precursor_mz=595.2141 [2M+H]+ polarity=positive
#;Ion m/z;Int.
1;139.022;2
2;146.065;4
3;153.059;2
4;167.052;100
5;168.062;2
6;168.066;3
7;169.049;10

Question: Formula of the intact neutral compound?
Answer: C14H19NO4S
Question: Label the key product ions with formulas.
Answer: 167.052 C9H11OS+
Question: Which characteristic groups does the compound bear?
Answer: carboxylic acid; amide; morpholine; thiophene
Question: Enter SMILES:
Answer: c1(C(=O)N2CCOCC2C(=O)O)cc(CCC)c(C)s1
Question: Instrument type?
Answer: Bruker timsTOF Pro 2
Question: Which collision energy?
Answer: 60 eV
Question: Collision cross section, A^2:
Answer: 236.5
